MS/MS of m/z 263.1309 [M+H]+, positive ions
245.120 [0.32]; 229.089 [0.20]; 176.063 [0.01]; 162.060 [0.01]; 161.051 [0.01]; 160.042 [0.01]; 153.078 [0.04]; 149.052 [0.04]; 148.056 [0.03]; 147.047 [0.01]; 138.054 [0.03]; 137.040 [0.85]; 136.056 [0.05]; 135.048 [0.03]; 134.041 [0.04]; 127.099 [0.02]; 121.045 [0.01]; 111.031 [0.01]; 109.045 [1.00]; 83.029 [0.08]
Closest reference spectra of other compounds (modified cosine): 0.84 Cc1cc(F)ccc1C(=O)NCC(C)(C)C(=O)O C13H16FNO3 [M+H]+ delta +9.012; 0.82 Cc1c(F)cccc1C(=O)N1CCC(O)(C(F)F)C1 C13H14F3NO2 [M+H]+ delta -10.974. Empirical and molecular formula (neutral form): C13H15FN4O. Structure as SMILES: Cc1ccc(F)cc1C(=O)Nc1nnc(C(C)C)[nH]1. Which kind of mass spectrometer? Bruker timsTOF Pro 2. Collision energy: 40 eV. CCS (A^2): 163.9.
